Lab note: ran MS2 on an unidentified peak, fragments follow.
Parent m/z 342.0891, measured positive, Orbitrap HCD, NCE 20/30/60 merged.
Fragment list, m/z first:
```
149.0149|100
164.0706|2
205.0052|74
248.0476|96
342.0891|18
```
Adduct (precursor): [M+H]+. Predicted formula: C19H16ClNO3. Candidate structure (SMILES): O=C(NCCOc1ccccc1)c1ccc(-c2ccc(Cl)cc2)o1.
